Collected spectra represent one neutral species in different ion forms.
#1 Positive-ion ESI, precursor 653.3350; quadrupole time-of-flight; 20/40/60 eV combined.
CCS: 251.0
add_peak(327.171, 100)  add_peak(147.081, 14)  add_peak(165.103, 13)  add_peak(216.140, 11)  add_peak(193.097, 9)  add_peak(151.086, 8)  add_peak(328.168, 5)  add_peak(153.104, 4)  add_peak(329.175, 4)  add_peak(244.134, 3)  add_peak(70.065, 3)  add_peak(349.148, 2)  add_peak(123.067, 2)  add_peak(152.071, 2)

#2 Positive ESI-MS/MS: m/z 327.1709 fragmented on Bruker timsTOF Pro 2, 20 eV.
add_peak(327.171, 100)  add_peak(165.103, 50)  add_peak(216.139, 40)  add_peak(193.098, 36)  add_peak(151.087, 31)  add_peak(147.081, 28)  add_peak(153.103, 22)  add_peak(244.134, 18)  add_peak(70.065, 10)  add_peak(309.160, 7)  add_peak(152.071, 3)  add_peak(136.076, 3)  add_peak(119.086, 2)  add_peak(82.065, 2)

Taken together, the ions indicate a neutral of 326.1639 from 653.3350 as [2M+H]+, 326.1636 from 327.1709 as [M+H]+.
Proposed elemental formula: C19H22N2O3. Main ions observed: from the [M+H]+ precursor, 216.139 C14H18NO+, 193.098 C10H13N2O2+, 165.103 C9H13N2O+, 151.087 C8H11N2O+, 147.081 C10H11O+. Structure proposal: Cc1cc(C2CCCN2C(=O)COc2ccc3c(c2)CCC3)no1.
